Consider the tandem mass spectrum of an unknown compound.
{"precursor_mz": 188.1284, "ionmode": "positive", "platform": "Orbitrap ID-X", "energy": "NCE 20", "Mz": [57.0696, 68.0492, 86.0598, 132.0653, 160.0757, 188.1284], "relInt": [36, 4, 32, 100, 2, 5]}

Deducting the [M+H]+ adduct from the precursor gives 188.1284 - 1.0073 = 187.1211 Da.
Candidate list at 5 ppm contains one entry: C9H17NO3 (+1.5 ppm, RDBE 2).
Product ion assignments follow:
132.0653 C5H10NO3+, loss of butene (C4H8)
86.0598 C4H8NO+, loss of C5H10O2
68.0492 C4H6N+, loss of C5H12O3
57.0696 C4H9+, loss of C5H9NO3; butyl cation
Q: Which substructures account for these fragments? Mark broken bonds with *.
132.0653 *OC1CNC(C(=O)O)C1
86.0598 *OC1CNC(*)C1
68.0492 *C1CNC(*)C1
57.0696 *C(C)(C)C
Everything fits H-Hyp(tBu)-OH, C9H17NO3, SMILES CC(C)(C)OC1CNC(C(=O)O)C1.
